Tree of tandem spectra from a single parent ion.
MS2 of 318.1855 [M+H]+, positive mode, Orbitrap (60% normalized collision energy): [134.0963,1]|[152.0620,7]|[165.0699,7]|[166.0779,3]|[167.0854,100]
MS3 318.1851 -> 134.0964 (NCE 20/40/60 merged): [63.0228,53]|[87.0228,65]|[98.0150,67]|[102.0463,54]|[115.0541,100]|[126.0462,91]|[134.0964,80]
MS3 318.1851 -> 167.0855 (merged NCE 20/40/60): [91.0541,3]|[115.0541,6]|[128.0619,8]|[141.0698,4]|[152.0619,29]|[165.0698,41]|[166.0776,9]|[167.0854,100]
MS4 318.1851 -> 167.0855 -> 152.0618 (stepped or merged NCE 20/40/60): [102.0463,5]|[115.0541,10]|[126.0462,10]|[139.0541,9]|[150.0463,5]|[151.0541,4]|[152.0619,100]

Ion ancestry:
C22H24NO+ -(C13H12O)-> C9H12N+
C22H24NO+ -(C9H13NO)-> C13H11+ -(CH3)-> C12H8+
Q: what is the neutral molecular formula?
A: C22H23NO
Q: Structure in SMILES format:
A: CC(NCc1ccc(-c2ccccc2)cc1)C(O)c1ccccc1
Q: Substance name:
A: 2-[([1,1'-biphenyl]-4-ylmethyl)amino]-1-phenyl-1-propanol
